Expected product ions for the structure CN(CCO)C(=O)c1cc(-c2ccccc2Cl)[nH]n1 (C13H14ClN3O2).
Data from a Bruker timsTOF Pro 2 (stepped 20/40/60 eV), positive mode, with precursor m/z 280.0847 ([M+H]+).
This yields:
111.000|3  114.043|8  123.001|12  149.016|13  150.011|39  205.017|100  262.075|5  280.085|15
CCS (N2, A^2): 163.0
